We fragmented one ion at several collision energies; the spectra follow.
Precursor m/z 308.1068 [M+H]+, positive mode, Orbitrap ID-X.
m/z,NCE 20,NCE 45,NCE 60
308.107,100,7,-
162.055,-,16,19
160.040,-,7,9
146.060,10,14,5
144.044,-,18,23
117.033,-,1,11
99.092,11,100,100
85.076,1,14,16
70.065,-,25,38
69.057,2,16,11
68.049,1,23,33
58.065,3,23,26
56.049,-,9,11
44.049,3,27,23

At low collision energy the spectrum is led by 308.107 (C14H18N3O3S+); at high energy, 99.092 (C5H11N2+) takes over.
{"fragments": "146.060 C9H8NO+, 144.044 C9H6NO+, 99.092 C5H11N2+, 85.076 C4H9N2+, 70.065 C4H8N+, 69.057 C4H7N+, 68.049 C4H6N+, 58.065 C3H8N+", "formula": "C14H17N3O3S", "class": "Isoquinolones and derivatives", "smiles": "O=c1[nH]ccc2c(S(=O)(=O)N3CCCNCC3)cccc12", "name": "Hydroxyfasudil"}
